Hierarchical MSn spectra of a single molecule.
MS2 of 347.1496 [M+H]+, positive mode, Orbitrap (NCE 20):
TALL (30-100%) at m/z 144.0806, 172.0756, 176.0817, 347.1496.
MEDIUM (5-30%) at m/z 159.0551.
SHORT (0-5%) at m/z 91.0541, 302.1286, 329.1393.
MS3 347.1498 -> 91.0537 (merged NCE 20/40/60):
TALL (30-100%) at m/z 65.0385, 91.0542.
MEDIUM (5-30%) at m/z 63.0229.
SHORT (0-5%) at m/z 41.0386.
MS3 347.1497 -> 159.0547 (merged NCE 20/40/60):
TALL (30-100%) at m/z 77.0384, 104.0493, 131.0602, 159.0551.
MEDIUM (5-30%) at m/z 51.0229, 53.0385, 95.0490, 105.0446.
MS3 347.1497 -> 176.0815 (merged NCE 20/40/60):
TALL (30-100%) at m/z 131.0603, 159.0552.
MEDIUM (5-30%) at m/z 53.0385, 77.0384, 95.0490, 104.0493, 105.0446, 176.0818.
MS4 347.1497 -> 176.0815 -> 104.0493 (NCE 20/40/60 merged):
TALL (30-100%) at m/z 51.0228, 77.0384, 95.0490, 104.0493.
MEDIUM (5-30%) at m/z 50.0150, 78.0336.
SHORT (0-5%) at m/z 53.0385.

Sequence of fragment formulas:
C20H19N4O2+ -(C11H12N2O)-> C9H7N2O+
C20H19N4O2+ -(C11H9NO)-> C9H10N3O+
So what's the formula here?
C20H18N4O2
Canonical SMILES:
Cn1cc(CC(=O)NCc2nccnc2-c2ccco2)c2ccccc21
